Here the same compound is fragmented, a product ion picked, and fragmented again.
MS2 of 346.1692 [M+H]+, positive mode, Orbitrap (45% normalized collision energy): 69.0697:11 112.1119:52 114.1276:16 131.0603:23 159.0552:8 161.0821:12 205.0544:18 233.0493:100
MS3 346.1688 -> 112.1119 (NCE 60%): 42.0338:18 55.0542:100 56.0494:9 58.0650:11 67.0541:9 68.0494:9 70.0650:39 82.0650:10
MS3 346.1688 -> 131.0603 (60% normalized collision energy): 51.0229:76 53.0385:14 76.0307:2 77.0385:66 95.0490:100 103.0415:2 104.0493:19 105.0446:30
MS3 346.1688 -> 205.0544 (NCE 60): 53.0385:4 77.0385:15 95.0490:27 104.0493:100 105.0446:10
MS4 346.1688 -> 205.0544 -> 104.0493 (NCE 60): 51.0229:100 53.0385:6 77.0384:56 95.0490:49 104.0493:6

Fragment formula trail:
C17H24N5OS+ -(C10H10N4OS)-> C7H14N+
C17H24N5OS+ -(C8H15NO)-> C9H9N4S+ -(C2H3N3S)-> C7H6N+
Q: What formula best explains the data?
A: C17H23N5OS
Q: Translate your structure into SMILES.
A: CC1CCCC(C)N1C(=O)CSc1nnc(-c2ccccc2)n1N
